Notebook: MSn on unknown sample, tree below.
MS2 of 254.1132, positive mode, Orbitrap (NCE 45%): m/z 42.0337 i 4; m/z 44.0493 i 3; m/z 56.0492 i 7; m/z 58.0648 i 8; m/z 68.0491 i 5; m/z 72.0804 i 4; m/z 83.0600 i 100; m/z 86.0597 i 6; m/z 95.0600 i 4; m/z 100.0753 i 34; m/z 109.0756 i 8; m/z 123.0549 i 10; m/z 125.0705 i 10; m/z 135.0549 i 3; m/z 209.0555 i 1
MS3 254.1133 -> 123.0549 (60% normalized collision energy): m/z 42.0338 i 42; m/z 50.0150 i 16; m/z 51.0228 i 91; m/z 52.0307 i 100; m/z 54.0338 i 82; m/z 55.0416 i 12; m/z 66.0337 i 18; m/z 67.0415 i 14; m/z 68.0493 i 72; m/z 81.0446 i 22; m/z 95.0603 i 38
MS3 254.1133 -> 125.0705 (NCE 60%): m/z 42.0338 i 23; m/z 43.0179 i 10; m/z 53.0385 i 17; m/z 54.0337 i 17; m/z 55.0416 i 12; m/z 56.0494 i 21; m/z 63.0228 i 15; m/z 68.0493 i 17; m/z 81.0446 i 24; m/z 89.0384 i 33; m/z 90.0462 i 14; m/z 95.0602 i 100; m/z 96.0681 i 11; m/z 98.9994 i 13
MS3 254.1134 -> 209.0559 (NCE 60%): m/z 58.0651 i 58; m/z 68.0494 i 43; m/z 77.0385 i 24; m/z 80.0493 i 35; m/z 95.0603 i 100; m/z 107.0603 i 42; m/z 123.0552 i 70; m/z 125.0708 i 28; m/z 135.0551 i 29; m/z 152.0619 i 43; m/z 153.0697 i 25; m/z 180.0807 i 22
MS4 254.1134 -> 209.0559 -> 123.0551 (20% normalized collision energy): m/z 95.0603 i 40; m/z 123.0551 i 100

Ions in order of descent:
C11H16N3O4+ -(C5H9NO3)-> C6H7N2O+
C11H16N3O4+ -(C5H7NO3)-> C6H9N2O+
C11H16N3O4+ -(C2H7N)-> C9H9N2O4+ -(C3H2O3)-> C6H7N2O+
{"adduct": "[M+H]+", "formula": "C11H15N3O4", "smiles": "CCN1C(=O)COC(C(=O)O)C1c1ccnn1C"}
